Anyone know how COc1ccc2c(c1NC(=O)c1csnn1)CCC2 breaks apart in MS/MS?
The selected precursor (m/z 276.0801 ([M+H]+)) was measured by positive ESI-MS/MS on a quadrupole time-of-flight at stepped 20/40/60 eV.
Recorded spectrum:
m/e,Relative intensity,ion
84.975,24,
103.055,10,C8H7+
104.062,8,C8H8+
115.055,15,C9H7+
117.064,9,
120.081,16,C8H10N+
130.066,12,C9H8N+
148.076,27,C9H10NO+
149.084,19,C9H11NO+
163.100,11,C10H13NO+
164.107,18,C10H14NO+
172.076,13,C11H10NO+
174.092,8,C11H12NO+
186.092,23,
188.067,13,
214.087,10,
215.095,13,
230.064,21,
233.051,100,
276.081,18,C13H14N3O2S+
